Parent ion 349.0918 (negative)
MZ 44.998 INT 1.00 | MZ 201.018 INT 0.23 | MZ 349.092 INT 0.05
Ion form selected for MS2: [M+HCOO]-
Molecule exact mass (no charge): 304.0947
Which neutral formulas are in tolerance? C10H17FN6S2 (-1.4 ppm), C10H9FN10O (-2.9 ppm), C16H16O6 (-3.6 ppm), C12H18ClFN4S (+3.7 ppm), C9H21O9P (+4.2 ppm); 25 CHNOPSFCl formulas within 5 ppm
Formula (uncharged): C16H16O6
What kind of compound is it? Phenylpropanoids and polyketides / Coumarins and derivatives
Natural-product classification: Shikimates and Phenylpropanoids / Coumarins / Furocoumarins
Name: Oxypeucedanin
Deduced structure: CC(C)(O)C(O)COc1c2ccoc2cc2oc(=O)ccc12
Which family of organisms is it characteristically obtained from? Apiaceae
Instrument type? Orbitrap ID-X
Which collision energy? 15% (normalized)
